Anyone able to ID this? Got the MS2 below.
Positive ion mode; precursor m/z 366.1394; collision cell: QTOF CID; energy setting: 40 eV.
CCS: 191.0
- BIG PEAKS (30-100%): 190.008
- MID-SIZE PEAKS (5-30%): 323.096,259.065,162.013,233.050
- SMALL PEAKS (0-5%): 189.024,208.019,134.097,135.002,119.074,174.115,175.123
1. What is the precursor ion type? [M+H]+
2. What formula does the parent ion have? C19H20N5OS+
3. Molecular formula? C19H19N5OS
4. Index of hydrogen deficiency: 13
5. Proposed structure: Cc1ccccc1N1CCN(C(=O)c2csc(-c3cnccn3)n2)CC1
